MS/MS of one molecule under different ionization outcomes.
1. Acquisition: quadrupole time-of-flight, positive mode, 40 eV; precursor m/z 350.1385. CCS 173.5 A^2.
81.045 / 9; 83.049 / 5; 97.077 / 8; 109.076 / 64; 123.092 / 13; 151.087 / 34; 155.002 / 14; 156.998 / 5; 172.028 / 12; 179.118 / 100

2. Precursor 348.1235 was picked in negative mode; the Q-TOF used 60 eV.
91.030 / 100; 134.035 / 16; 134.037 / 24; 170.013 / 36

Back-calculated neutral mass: 349.1312 from 350.1385 as [M+H]+, 349.1308 from 348.1235 as [M-H]-.
- Neutral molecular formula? C16H20ClN5O2
- Which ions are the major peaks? from the [M+H]+ precursor, 179.118 C10H15N2O+; 155.002 C6H4ClN2O+; 151.087 C8H11N2O+; 123.092 C7H11N2+; 109.076 C6H9N2+
- Proposed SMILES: CCn1cc(C2OCCCC2Nc2ncc(C(N)=O)cc2Cl)cn1
- Identified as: 5-chloro-6-{[(2R,3S)-2-(1-ethyl-1H-pyrazol-4-yl)oxan-3-yl]amino}pyridine-3-carboxamide
